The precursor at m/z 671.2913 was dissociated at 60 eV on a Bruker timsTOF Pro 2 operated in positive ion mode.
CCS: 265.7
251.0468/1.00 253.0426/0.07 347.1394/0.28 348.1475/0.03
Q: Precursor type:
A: [2M+Na]+
Q: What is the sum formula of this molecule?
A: C16H24N2O3S
Q: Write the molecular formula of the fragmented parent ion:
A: C32H48N4NaO6S2+
